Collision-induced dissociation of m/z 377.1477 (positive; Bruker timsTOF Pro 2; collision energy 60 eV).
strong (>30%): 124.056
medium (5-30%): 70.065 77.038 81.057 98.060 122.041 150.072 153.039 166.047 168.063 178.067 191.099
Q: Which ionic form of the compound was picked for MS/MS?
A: [M+H]+
Q: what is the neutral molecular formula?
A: C20H19F3N2O2
Q: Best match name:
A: 3-[2-(3,4-difluorophenyl)morpholin-4-yl]-1-(2-fluorophenyl)pyrrolidin-2-one
Q: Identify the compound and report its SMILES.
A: c1(F)ccc(C2CN(C3CCN(c4ccccc4F)C3=O)CCO2)cc1F
